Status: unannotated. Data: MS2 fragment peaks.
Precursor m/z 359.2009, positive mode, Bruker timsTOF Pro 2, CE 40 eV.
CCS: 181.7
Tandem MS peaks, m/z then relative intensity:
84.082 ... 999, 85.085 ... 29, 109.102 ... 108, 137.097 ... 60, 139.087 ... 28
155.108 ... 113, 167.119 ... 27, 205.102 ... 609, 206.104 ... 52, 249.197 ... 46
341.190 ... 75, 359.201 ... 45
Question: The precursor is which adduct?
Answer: [M+H]+
Question: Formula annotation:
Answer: C17H30N2O4S
Question: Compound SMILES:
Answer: CCCC1CC(C(=O)N2CCCC(N3CCCS3(=O)=O)C2)CCO1
Question: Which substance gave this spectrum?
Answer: 2-[1-(2-propyloxane-4-carbonyl)piperidin-3-yl]-1lambda6,2-thiazolidine-1,1-dione
